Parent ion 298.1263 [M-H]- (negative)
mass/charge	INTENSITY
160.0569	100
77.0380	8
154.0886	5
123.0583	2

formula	C15H19F2NO3
precursor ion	C15H18F2NO3-
fragments	77.0380 C6H5-
rdbe	6
smiles	O=C(O)C1C2CCC(C2)C1NC(=O)C1C2CCC(F)(F)C21
instrument	Bruker timsTOF Pro 2
collision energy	60 eV
ccs	174.5
